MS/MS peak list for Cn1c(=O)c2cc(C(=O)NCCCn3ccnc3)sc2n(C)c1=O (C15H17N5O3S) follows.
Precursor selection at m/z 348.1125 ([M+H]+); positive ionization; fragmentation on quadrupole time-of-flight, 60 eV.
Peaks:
MZ	height (%)	Ion
223.017	38	C9H7N2O3S+
165.996	100	C7H4NO2S+
138.001	68
110.006	30
66.034	10	C4H4N+
CCS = 188.1
